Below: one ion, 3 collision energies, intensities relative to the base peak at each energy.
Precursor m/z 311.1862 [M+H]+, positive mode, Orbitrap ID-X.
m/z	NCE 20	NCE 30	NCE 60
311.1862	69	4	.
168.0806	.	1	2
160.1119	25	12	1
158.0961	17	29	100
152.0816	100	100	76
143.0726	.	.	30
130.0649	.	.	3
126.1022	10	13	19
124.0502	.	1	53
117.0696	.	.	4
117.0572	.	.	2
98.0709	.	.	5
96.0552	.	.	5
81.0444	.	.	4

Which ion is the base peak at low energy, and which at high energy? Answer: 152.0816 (C7H10N3O+) and 158.0961 (C11H12N+), respectively.
Q: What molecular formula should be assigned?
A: C18H22N4O
Q: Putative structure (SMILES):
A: CCc1cc(NC(=O)C(C)c2cn(C)c3ccccc23)n(C)n1
